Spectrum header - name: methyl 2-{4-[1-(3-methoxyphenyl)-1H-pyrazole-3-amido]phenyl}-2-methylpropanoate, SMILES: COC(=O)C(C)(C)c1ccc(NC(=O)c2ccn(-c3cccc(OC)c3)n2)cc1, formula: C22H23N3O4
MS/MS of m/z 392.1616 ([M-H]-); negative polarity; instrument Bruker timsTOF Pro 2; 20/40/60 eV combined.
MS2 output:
- s, above 30% of base peak: 157.0405,173.0724,392.1614
- m, 5-30%: 131.0387,158.0489
CCS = 214.5
